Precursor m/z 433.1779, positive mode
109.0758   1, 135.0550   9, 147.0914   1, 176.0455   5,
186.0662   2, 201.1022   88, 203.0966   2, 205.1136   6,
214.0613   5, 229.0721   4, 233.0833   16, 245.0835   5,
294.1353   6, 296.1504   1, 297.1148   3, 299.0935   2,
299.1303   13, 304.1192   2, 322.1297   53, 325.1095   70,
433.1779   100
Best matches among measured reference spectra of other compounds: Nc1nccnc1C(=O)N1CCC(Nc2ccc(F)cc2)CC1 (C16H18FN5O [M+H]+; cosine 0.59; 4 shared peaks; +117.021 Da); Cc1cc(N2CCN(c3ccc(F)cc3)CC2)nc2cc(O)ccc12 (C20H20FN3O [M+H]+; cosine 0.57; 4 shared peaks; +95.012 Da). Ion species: [M+H]+. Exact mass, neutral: 432.1710. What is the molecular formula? C23H21FN6O2. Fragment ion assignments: 325.1095 C17H14FN4O2+, 322.1297 C17H16N5O2+, 299.1303 C16H16FN4O+, 201.1022 C12H13N2O+, 135.0550 C7H7N2O+. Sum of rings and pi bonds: 16. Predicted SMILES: Cc1cccc(NC(=O)C2CCCN(c3ncnc4onc(-c5ccc(F)cc5)c34)C2)n1. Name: 1-[3-(4-fluorophenyl)-[1,2]oxazolo[5,4-d]pyrimidin-4-yl]-N-(6-methylpyridin-2-yl)piperidine-3-carboxamide. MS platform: Orbitrap ID-X. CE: NCE 20%.
